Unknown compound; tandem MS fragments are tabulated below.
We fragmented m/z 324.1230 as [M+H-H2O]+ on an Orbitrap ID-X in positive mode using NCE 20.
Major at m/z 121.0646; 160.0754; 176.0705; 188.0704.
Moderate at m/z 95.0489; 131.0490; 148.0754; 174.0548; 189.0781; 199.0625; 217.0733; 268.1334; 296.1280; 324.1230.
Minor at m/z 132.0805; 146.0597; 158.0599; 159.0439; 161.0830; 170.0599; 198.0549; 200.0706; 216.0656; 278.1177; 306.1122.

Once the [M+H-H2O]+ adduct is accounted for, M = 324.1230 + 17.0033 = 341.1263 Da.
Formula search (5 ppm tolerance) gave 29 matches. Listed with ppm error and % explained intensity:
C19H19NO5 -0.1 ppm, 100%
C12H19N7O3S -2.1 ppm, 100%
C16H20FNO6 -3.5 ppm, 99%
Tie-break: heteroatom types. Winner C19H19NO5 (-0.1 ppm, RDBE 11); runner-up C12H19N7O3S needs more element kinds.
Breaking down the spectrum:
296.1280 C18H18NO3+, loss of carbon monoxide (CO)
217.0733 C12H11NO3+, loss of C7H7O
188.0704 C11H10NO2+, loss of C8H8O2
176.0705 C10H10NO2+, loss of C9H8O2
160.0754 C10H10NO+, loss of C9H8O3
148.0754 C9H10NO+, loss of C10H8O3
121.0646 C8H9O+, loss of C11H9NO3
Result: N-[2-(furan-2-yl)-2-(furan-3-yl)-2-hydroxyethyl]-2-(2-methylphenoxy)acetamide | C19H19NO5 | Cc1ccccc1OCC(=O)NCC(O)(c1ccoc1)c1ccco1
